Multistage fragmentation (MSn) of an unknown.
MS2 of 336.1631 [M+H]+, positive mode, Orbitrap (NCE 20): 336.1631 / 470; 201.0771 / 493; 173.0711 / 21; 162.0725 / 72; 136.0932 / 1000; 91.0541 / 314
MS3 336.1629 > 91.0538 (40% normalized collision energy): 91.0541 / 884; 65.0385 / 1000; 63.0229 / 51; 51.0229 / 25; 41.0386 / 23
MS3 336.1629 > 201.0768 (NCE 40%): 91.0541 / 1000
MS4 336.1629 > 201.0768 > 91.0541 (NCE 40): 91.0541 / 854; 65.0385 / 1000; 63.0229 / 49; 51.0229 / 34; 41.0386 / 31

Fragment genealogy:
C16H20F2N5O+ -(C9H13F2N5O)-> C7H7+
C16H20F2N5O+ -(C6H11F2N)-> C10H9N4O+ -(C3H2N4O)-> C7H7+
- Determine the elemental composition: C16H19F2N5O
- Structure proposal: O=C(Nc1cn(Cc2ccccc2)nn1)N1CCCCC1C(F)F
- What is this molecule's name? N-(1-benzyl-1H-1,2,3-triazol-4-yl)-2-(difluoromethyl)piperidine-1-carboxamide
